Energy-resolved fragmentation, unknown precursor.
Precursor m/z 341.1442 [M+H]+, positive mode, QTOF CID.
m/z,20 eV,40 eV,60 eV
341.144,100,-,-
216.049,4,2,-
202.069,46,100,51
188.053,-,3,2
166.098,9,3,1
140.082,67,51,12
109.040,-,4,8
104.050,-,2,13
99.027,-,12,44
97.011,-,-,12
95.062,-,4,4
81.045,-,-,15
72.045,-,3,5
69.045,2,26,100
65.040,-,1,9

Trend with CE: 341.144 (C18H21N4OS+) dominant early, 69.045 (C3H5N2+) dominant late.
Question: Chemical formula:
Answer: C18H20N4OS
Question: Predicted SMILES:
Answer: n1ccn(CC(=O)N(C)C(C)c2sc(-c3ccccc3)nc2C)c1
